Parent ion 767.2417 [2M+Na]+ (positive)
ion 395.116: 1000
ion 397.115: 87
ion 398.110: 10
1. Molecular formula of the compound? C18H20N4O3S
2. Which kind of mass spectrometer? Bruker timsTOF Pro 2
3. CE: 20/40/60 eV combined
4. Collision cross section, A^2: 271.9
